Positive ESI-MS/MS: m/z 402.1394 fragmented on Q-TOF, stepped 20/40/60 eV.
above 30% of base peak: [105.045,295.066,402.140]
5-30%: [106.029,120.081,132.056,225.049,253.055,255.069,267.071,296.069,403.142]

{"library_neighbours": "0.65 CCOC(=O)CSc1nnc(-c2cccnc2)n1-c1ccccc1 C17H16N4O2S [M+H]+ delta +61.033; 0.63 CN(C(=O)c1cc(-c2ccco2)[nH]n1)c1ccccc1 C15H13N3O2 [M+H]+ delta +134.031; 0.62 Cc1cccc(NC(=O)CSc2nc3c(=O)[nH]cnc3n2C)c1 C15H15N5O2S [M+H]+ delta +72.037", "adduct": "[M+H]+", "neutral_mass": "401.1310", "candidate_formulas": "C15H25F2NO7S (+0.4 ppm), C22H19N5OS (+2.7 ppm), C14H26ClF5NO2P (+2.8 ppm), C16H27ClF2NO4P (-3.3 ppm), C11H21F2N7O5S (+7.1 ppm); 140 CHNOPSFCl formulas within 10 ppm", "formula": "C22H19N5OS", "smiles": "CN(C(=O)CSc1nnc(-c2ccncc2)n1-c1ccccc1)c1ccccc1"}
